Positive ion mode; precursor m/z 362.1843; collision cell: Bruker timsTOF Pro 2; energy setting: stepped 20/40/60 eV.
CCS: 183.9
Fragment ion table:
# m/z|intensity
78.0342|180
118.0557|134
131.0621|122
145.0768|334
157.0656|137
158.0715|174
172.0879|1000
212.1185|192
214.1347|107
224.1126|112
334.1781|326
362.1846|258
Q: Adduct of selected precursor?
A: [M+H]+
Q: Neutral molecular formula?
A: C18H19N9
Q: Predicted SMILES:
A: CC1(C)Cc2c(cnn2-c2ccccn2)CN(c2nccn3nnnc23)C1
